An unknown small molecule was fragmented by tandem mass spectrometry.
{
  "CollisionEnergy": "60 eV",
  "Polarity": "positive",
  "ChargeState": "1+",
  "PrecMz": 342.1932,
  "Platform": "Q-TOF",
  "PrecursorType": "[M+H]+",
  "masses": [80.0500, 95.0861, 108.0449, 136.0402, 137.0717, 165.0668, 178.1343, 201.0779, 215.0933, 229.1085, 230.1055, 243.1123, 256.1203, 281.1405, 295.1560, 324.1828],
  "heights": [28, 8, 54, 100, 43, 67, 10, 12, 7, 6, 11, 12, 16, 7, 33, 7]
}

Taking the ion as [M+H]+, the neutral mass is 342.1932 - 1.0073 = 341.1859 Da.
Neutral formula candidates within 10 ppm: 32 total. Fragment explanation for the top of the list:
C15H24FN5O3 -1.2 ppm, 85%
C18H23N5O2 +2.2 ppm, 100%
C16H28N3O3P -2.7 ppm, 96%
C17H28ClN3O2 -3.2 ppm, 94%
C13H24ClN9 +4.7 ppm, 78%
Highest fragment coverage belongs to C18H23N5O2, which deviates by +2.2 ppm and has RDBE 10.
Main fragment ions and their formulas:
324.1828 C18H22N5O+, loss of water (H2O)
256.1203 C13H14N5O+, loss of C5H10O
230.1055 C11H12N5O+, loss of C7H12O
178.1343 C10H16N3+, loss of C8H8N2O2
165.0668 C8H9N2O2+, loss of C10H15N3
137.0717 C7H9N2O+, loss of C11H15N3O
136.0402 C7H6NO2+, loss of C11H18N4
108.0449 C6H6NO+, loss of C12H18N4O
95.0861 C7H11+, loss of C11H13N5O2
Conclusion: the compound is Cc1nn(C)c(=O)c(C(=O)Nc2cc(C3CC4CCC3C4)[nH]n2)c1C, formula C18H23N5O2.
